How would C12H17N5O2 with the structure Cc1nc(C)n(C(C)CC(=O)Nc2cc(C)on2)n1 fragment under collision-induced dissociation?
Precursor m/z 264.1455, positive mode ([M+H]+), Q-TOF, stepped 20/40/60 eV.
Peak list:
69.034 | 11%
69.992 | 3%
98.072 | 100%
99.056 | 25%
122.061 | 3%
125.035 | 13%
125.071 | 5%
149.071 | 4%
166.098 | 24%
167.082 | 74%
264.146 | 25%
Collision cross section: 162.3
